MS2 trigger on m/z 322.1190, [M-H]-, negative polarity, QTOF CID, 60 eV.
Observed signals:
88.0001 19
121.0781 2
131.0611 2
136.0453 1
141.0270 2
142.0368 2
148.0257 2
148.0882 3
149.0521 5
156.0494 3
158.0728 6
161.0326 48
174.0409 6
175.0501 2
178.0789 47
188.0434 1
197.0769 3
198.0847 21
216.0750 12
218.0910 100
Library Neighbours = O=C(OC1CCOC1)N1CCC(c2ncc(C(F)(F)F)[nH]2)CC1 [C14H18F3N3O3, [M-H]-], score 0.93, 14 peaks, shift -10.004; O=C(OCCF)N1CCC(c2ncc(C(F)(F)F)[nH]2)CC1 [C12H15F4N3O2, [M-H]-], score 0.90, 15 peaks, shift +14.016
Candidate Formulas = C13H17F4N3O2 (+1.8 ppm), C11H14FN9O2 (+2.6 ppm), C11H17N9OS (-4.3 ppm), C14H21N5S2 (+7.5 ppm); 43 CHNOPSFCl formulas within 10 ppm
Formula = C13H17F4N3O2
Fragments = 218.0910 C9H11F3N3-, 216.0750 C9H9F3N3-, 198.0847 C9H10F2N3-, 178.0789 C9H9FN3-, 174.0409 C7H5F3N2-, 161.0326 C6H4F3N2-, 158.0728 C9H8N3-, 149.0521 C8H6FN2-
Smiles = O=C(OCCCF)N1CCC(c2ncc(C(F)(F)F)[nH]2)CC1
